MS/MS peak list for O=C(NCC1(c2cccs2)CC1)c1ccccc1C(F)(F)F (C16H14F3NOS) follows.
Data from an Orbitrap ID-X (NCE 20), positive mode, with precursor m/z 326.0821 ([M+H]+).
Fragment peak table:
326.0822:12[C16H15F3NOS+] 266.0634:3[C16H12NOS+] 190.0473:11[C8H7F3NO+] 173.0209:100[C8H4F3O+] 170.0412:13[C8H6F2NO+] 137.0418:22[C8H9S+] 97.0104:2[C5H5S+]
